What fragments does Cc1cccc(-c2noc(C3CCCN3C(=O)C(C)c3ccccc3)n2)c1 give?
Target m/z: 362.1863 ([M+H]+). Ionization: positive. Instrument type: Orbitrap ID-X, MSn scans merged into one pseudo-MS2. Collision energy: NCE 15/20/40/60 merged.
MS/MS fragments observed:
strong (>30%): 70.065 105.070 202.122
medium (5-30%): 362.186 230.128
weak (<5%): 79.054 103.054 51.023
